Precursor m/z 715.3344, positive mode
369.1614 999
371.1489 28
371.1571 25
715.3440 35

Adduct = [2M+Na]+
Neutral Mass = 346.1715
Formula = C19H26N2O2S
Instrument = Bruker timsTOF Pro 2
Collision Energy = 20 eV
Ccs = 274.6
